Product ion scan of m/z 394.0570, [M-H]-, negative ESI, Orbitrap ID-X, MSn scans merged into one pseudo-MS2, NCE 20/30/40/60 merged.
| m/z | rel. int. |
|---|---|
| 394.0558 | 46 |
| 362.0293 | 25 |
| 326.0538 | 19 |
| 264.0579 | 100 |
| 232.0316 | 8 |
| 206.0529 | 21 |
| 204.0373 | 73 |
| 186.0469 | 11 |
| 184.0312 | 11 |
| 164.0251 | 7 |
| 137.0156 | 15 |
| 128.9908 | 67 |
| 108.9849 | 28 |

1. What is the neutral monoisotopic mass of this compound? 395.0648
2. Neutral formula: C18H13ClF3N3O2
3. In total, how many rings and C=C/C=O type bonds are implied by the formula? 12
4. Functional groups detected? ester, methoxy, benzene ring, pyridine, aryl fluoride, aryl chloride
5. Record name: Bay 41-4109 racemate
6. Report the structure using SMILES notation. c1(F)cnc(C2=NC(c3ccc(F)cc3Cl)C(C(=O)OC)=C(C)N2)c(F)c1
